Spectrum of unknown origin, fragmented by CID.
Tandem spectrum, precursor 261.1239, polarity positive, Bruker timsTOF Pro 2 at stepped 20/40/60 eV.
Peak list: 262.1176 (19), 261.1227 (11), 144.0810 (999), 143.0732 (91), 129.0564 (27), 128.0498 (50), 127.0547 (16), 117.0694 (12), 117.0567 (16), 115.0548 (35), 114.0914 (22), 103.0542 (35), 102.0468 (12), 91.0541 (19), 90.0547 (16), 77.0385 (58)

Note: [M+H]+ assumed; M = 261.1239 - 1.0073 = 260.1166 Da.
Of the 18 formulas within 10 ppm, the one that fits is C14H16N2O3 (+2.0 ppm, RDBE 8).
MS2 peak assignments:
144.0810 C10H10N+, loss of C4H7NO3
143.0732 C10H9N+, loss of C4H8NO3
128.0498 C9H6N+, loss of C5H11NO3
115.0548 C9H7+, loss of C5H10N2O3
77.0385 C6H5+, loss of C8H12N2O3; phenyl
Pieces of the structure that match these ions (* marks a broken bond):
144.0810 *Cc1cn(C)c2ccccc12
143.0732 *Cc1cn(C)c2ccccc12
128.0498 *c1cn(C)c2ccccc12
It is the C14H16N2O3 compound drawn as CC(NC(=O)Cc1cn(C)c2ccccc12)C(=O)O.
